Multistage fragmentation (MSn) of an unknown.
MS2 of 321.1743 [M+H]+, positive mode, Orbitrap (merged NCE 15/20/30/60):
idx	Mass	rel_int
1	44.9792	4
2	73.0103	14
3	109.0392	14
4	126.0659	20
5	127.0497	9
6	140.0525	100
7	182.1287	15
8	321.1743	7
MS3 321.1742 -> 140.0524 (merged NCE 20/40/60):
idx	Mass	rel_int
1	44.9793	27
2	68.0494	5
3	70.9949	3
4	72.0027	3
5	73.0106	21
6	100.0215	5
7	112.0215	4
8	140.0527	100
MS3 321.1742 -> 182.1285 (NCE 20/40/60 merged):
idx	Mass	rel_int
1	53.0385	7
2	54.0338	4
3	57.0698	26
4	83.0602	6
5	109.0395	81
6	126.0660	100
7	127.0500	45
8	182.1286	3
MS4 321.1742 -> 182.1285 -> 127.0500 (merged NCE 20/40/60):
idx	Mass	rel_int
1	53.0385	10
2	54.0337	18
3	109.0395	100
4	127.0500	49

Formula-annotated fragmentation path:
C16H25N4OS+ -(C9H15N3O)-> C7H10NS+
C16H25N4OS+ -(C7H9NS)-> C9H16N3O+
Provide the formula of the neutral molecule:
C16H24N4OS
Annotation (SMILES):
Cc1csc(C(C)(C)NC(=O)c2cc(C)n(C(C)(C)C)n2)n1
